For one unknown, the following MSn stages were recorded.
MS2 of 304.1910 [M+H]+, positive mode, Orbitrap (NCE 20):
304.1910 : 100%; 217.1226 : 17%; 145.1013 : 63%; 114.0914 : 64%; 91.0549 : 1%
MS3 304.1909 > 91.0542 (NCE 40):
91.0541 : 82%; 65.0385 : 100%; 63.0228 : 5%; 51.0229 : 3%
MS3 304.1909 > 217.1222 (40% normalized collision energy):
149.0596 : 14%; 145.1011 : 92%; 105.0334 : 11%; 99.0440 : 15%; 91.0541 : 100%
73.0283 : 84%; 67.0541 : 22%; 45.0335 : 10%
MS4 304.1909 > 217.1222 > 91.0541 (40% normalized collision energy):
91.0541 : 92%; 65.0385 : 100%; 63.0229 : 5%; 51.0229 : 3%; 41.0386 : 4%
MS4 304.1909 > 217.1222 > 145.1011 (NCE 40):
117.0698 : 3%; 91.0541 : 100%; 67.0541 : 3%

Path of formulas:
C18H26NO3+ -(C11H19NO3)-> C7H7+
C18H26NO3+ -(C4H9NO)-> C14H17O2+ -(C7H10O2)-> C7H7+
C18H26NO3+ -(C4H9NO)-> C14H17O2+ -(C3H4O2)-> C11H13+
FORMULA: C18H25NO3
SMILES: O=C(OCCN1CCOCC1)C1(c2ccccc2)CCCC1
